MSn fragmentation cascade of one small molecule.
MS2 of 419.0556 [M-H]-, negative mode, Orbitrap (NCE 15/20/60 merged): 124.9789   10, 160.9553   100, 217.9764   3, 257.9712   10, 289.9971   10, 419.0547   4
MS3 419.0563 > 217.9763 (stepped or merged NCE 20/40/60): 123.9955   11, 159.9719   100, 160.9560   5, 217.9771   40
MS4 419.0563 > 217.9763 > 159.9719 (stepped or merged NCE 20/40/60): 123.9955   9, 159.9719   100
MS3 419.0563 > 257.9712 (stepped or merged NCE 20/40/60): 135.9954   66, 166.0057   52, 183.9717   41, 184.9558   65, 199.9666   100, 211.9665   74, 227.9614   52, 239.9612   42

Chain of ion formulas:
C20H17Cl2N2O4- -(C10H11NO)-> C10H6Cl2NO3-
Question: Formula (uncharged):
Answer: C20H18Cl2N2O4
Question: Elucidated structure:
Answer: COC(=O)C(Cc1c[nH]c2ccccc12)NC(=O)COc1ccc(Cl)cc1Cl
